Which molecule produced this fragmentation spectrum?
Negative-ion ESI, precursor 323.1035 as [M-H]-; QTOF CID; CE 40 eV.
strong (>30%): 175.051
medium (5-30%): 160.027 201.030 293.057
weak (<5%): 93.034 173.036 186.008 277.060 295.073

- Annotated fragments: 293.057 C16H9N2O4-, 201.030 C10H5N2O3-, 175.051 C9H7N2O2-, 160.027 C8H4N2O2-
- formula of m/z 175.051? C9H7N2O2-
- Mass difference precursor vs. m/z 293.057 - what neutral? C2H6
- Molecular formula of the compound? C18H16N2O4
- Which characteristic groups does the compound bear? amide, imide, benzene ring
- In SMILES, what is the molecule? c1ccc(OCC)c(C(=O)Nc2ccc3c(c2)C(=O)N(C)C3=O)c1
